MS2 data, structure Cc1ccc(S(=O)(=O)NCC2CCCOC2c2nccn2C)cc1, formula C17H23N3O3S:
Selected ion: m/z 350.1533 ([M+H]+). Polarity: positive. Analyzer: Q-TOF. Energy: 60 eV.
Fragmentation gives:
strong (>30%): 91.055 [C7H7+] 107.061 [C6H7N2+] 121.077 [C7H9N2+] 122.085 [C7H10N2+] 149.108 [C9H13N2+] 167.119 [C9H15N2O+]
medium (5-30%): 95.061 [C5H7N2+] 133.077 [C8H9N2+]
